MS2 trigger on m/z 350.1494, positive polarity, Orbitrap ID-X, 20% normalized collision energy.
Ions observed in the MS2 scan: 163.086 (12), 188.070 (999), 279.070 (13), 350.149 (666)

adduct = [M+H]+
formula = C20H19N3O3
groups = amide, benzene ring, furan, pyrazole
smiles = Cc1nn(CCNC(=O)c2cc3ccccc3o2)c(C)c1-c1ccco1
